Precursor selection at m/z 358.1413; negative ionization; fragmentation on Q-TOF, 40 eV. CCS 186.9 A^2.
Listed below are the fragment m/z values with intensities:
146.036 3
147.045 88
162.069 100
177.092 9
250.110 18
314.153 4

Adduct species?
[M-H]-
Candidate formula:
C18H21N3O5
Which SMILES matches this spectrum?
COc1cc2c(cc1OC)C(CC(=O)O)N(C(=O)Cn1cccn1)CC2
